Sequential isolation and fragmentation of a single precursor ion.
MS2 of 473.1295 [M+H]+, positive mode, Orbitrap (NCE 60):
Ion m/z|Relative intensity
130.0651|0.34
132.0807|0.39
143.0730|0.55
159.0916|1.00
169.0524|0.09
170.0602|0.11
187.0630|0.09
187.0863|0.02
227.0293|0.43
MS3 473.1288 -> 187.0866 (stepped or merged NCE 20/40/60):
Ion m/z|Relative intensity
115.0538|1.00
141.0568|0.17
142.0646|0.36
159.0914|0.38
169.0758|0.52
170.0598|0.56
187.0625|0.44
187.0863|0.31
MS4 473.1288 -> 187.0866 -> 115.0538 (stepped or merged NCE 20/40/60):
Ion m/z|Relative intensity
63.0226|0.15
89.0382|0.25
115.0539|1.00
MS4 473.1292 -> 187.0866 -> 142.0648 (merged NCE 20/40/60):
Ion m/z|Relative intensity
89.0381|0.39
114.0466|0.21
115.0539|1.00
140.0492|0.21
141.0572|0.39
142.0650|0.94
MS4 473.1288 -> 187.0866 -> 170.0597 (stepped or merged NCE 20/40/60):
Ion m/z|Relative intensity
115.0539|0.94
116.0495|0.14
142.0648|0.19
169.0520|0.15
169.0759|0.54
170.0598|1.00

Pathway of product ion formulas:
C22H19F6N2O3+ -(C11H8F6O2)-> C11H11N2O+ -(C2H4N2O)-> C9H7+
C22H19F6N2O3+ -(C11H8F6O2)-> C11H11N2O+ -(CH3NO)-> C10H8N+
C22H19F6N2O3+ -(C11H8F6O2)-> C11H11N2O+ -(H3N)-> C11H8NO+
FORMULA: C22H18F6N2O3
CLASS: Organic acids and derivatives > Carboxylic acids and derivatives > Amino acids, peptides, and analogues
SMILES: CC(=O)NC(Cc1c[nH]c2ccccc12)C(=O)OCc1cc(C(F)(F)F)cc(C(F)(F)F)c1
